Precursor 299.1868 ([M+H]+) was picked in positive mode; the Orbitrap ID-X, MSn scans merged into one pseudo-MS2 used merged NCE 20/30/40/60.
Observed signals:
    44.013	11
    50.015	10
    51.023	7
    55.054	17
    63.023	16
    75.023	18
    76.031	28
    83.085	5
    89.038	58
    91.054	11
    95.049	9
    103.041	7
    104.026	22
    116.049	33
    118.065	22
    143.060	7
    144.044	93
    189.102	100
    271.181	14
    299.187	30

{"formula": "C17H22N4O", "fragments": "144.044 C9H6NO+, 118.065 C8H8N+, 116.049 C8H6N+, 89.038 C7H5+, 76.031 C6H4+", "rdbe": "9", "smiles": "CCN(C(=O)c1ccc(-n2ccnn2)cc1)C1CCCCC1"}
